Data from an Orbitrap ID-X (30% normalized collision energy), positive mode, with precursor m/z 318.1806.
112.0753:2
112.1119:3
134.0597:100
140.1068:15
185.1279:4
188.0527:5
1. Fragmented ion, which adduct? [M+H]+
2. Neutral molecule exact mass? 317.1739
3. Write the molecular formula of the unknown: C17H23N3O3
4. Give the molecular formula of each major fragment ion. 185.1279 C9H17N2O2+; 140.1068 C8H14NO+; 134.0597 C8H8NO+; 112.1119 C7H14N+
5. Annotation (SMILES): C1CCOC1C(=O)N1CCN(C(=O)c2ccccc2NC)CC1
